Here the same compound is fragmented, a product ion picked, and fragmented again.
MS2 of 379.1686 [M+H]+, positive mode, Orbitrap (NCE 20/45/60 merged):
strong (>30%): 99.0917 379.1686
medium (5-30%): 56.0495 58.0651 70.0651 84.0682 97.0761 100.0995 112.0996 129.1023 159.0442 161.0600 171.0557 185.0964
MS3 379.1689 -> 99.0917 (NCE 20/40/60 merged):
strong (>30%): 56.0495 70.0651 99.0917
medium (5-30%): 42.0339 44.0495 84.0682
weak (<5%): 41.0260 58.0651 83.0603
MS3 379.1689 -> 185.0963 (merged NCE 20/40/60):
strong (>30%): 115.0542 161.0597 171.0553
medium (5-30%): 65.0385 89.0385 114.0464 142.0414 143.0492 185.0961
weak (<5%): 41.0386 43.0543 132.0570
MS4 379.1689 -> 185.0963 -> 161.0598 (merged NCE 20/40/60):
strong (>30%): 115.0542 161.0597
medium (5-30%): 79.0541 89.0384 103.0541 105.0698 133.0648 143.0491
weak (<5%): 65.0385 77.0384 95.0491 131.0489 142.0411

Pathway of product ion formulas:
C19H27N2O4S+ -(C14H16O4S)-> C5H11N2+
C19H27N2O4S+ -(C6H14N2O3S)-> C13H13O+
FORMULA	C19H26N2O4S
SMILES	CCCOc1ccc2cc(S(=O)(=O)N3CCN(CCO)CC3)ccc2c1
